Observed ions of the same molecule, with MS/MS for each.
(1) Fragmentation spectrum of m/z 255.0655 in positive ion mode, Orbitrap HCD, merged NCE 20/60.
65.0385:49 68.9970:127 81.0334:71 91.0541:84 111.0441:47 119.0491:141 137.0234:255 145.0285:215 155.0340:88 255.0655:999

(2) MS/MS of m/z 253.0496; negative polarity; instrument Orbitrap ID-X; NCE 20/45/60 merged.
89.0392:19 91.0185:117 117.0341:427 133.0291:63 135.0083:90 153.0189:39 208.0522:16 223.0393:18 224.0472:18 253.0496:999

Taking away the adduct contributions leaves 254.0582 from 255.0655 as [M+H]+, 254.0569 from 253.0496 as [M-H]-.
Q: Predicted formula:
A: C15H10O4
Q: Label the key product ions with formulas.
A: from the [M-H]- precursor, 133.0291 C8H5O2-; 117.0341 C8H5O-; 91.0185 C6H3O-
Q: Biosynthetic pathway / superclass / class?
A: Shikimates and Phenylpropanoids; Flavonoids; Flavones
Q: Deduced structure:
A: Oc1ccc(-c2cc(=O)c3ccc(O)cc3o2)cc1
Q: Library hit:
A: 7,4'-Dihydroxyflavone
Q: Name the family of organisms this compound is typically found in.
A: Fabaceae
